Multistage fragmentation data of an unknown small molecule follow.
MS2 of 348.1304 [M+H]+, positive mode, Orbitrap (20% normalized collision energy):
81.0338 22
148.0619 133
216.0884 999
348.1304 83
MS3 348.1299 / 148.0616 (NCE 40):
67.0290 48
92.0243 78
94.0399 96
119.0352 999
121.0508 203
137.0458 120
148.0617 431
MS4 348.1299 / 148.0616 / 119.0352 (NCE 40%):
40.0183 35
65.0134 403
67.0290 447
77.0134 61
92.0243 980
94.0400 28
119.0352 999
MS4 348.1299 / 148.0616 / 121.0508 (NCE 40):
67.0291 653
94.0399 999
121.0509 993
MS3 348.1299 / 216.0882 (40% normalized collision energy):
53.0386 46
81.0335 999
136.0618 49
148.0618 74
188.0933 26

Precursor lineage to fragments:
C15H18N5O5+, minus C9H12O5 gives C6H6N5+, minus CH3N gives C5H3N4+
C15H18N5O5+, minus C9H12O5 gives C6H6N5+, minus CHN gives C5H5N4+
C15H18N5O5+, minus C5H8O4 gives C10H10N5O+
So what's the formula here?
C15H17N5O5
Which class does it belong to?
Nucleosides, nucleotides, and analogues > Purine nucleosides
Any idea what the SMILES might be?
OCC1OC(n2cnc3c(NCc4ccco4)ncnc32)C(O)C1O
Q: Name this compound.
Kinetin riboside
Which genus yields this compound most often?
Cocos
